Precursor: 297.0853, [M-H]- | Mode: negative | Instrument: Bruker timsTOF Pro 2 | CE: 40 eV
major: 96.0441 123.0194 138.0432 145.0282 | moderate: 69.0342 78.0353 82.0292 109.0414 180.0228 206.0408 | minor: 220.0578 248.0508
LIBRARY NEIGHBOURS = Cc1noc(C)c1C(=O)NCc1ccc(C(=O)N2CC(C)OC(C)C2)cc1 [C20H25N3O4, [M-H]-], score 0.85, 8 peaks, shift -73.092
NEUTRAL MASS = 298.0929
FORMULA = C14H13F3N2O2
PRECURSOR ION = C14H12F3N2O2-
SMILES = Cc1noc(C)c1C(=O)NCc1ccc(C(F)(F)F)cc1
NAME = 3,5-dimethyl-N-{[4-(trifluoromethyl)phenyl]methyl}-1,2-oxazole-4-carboxamide
